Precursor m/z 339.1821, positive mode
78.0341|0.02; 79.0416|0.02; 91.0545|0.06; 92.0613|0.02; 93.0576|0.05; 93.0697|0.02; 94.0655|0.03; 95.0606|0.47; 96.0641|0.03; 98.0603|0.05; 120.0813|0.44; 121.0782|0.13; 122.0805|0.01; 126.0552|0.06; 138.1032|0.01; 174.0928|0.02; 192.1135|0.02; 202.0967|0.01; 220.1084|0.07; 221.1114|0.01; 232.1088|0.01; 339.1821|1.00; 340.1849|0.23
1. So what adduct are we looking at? [M+H]+
2. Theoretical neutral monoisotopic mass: 338.1743
3. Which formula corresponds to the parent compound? C19H22N4O2
4. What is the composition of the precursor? C19H23N4O2+
5. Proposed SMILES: C1(C(=O)NCCNc2ccncc2)CC(=O)N(c2ccc(C)cc2)C1
6. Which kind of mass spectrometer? Bruker timsTOF Pro 2
7. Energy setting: 20/40/60 eV combined
8. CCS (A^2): 173.4
